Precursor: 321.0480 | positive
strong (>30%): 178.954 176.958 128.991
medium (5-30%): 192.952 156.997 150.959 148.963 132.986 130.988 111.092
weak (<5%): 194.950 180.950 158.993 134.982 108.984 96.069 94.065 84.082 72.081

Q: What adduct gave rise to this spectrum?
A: [M+H]+
Q: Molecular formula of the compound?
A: C12H14ClFN2O3S
Q: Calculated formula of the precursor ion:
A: C12H15ClFN2O3S+
Q: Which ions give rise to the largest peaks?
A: 192.952 C6H3ClFO2S+, 176.958 C6H3ClFOS+, 148.963 C5H3ClFS+, 128.991 C6H3ClF+, 111.092 C6H11N2+, 108.984 C6H2Cl+, 72.081 C4H10N+
Q: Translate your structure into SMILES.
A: CC1(C)CNC(=O)C1NS(=O)(=O)c1ccc(F)c(Cl)c1
Q: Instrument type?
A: Bruker timsTOF Pro 2
Q: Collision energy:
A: 40 eV
Q: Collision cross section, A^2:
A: 167.5
